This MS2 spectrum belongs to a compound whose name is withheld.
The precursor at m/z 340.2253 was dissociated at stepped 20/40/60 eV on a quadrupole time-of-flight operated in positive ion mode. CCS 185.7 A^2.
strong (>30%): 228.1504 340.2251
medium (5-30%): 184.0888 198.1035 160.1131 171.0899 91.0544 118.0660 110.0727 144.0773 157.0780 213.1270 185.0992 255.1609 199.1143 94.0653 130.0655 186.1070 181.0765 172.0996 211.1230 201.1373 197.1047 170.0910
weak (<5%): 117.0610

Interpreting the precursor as [M+H]+ gives M = 340.2253 - 1.0073, i.e. 339.2180 Da.
Formula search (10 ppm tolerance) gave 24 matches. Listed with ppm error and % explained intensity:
C17H29F4NO -1.5 ppm, 50%
C18H25N7 +2.6 ppm, 81%
C10H29N9O2S +4.5 ppm, 68%
C22H29NO2 -5.3 ppm, 73%
C11H30N7O3P +9.6 ppm, 60%
Fragment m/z 157.0780 (C10H9N2+) is derivable from C18H25N7 only; C22H29NO2 lacks the atoms for it.
On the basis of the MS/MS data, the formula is C18H25N7 (+2.6 ppm; 10 rings and double bonds).
Given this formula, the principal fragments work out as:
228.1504 C14H18N3+, loss of C4H8N4
213.1270 C13H15N3+, loss of C5H11N4
198.1035 C12H12N3+, loss of C6H14N4
184.0888 C11H10N3+, loss of C7H16N4
157.0780 C10H9N2+, loss of C8H17N5
110.0727 C5H8N3+, loss of C13H18N4
91.0544 C7H7+, loss of C11H19N7
Here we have 1-(2-methylphenyl)-N-{[1-(propan-2-yl)-1H-1,2,3,4-tetrazol-5-yl]methyl}-5-propyl-1H-pyrazol-4-amine, C18H25N7, whose SMILES is CCCc1c(NCc2nnnn2C(C)C)cnn1-c1ccccc1C.
Closely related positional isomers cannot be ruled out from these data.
